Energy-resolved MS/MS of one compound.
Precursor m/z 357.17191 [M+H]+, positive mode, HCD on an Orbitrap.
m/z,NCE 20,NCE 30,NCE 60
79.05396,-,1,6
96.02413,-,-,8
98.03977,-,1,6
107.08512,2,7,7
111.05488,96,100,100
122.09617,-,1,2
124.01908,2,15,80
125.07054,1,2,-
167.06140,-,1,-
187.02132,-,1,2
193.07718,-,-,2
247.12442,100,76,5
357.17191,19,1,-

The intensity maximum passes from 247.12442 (C14H16FN2O+) at low energy to 111.05488 (C5H7N2O+) at high energy.
Question: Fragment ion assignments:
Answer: 247.12442 C14H16FN2O+; 124.01908 C6H3FNO+; 111.05488 C5H7N2O+
Question: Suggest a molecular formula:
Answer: C19H21FN4O2
Question: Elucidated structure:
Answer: Cc1cnc(OCC23CCCC2CN(C(=O)c2ccncc2F)C3)nc1
